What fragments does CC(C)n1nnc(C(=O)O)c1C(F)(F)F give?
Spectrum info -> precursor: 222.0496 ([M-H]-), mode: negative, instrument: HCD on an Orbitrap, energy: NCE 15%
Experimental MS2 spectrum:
- low [0-5%]: 222.049 [C7H7F3N3O2-]
- mid [5-30%]: 136.012 [C3HF3N3-], 130.047, 110.041, 106.999, 80.050, 68.995 [CF3-]
- high [30-100%]: 178.059 [C6H7F3N3-]
